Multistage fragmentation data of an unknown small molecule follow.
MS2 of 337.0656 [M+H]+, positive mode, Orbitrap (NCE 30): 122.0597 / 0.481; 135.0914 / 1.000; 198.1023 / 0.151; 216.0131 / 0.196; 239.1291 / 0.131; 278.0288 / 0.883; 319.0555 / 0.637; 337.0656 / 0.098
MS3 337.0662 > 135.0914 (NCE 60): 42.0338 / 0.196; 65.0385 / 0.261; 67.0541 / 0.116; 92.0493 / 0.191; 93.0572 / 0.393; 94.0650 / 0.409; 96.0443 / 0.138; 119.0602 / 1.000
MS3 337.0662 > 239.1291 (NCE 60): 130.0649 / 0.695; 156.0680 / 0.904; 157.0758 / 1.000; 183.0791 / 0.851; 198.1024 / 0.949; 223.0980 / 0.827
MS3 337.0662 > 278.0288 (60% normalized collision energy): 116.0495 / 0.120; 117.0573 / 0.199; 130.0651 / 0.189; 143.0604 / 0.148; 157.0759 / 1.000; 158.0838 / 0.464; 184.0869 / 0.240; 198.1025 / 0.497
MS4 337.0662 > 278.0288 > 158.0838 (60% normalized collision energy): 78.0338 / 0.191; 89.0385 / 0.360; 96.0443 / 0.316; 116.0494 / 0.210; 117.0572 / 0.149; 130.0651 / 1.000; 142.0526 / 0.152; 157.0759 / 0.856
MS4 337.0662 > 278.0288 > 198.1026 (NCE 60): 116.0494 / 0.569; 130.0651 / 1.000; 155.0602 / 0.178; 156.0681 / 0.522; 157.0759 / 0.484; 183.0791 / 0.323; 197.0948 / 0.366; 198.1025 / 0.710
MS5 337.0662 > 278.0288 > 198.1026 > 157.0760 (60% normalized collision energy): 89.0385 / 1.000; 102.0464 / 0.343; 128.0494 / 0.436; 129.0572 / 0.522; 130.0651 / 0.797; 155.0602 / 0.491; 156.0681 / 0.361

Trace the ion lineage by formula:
C14H18BrN4O+ -(C6H7BrN2O)-> C8H11N2+
C14H18BrN4O+ -(BrH3O)-> C14H15N4+
Question: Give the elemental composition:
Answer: C14H17BrN4O
Question: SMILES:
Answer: Cc1nc(C)c(Br)c(N(C)CC(O)c2cccnc2)n1
